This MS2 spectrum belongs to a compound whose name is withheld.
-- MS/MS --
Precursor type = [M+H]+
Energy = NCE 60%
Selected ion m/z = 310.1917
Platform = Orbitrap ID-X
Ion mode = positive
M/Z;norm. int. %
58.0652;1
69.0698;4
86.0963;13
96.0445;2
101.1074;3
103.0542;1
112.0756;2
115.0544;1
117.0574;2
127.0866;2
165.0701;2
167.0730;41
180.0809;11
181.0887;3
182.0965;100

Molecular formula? C19H23N3O. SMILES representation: O=C(NC(Cc1ccccn1)c1ccccc1)N1CCCCC1.
